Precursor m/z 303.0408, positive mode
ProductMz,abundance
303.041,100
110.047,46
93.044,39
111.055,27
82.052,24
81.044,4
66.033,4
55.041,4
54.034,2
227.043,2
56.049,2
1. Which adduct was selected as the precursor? [M+H]+
2. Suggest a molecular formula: C12H9F3N2O2S
3. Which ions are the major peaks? 93.044 C5H5N2+
4. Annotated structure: O=S(=O)(c1cccc(C(F)(F)F)c1)c1ncccc1N
5. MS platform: Orbitrap ID-X
6. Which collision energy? merged NCE 20/45/60
